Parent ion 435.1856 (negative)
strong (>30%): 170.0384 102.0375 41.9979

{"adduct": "[M-H]-", "formula": "C24H28N4O2S", "fragments": "41.9979 CNO-", "rdbe": "13", "smiles": "CC(C)c1ccc(C(=O)NC(Cc2ccccc2)c2nnc(N3CCSCC3)o2)cc1", "instrument": "Orbitrap ID-X", "collision_energy": "60% (normalized)"}
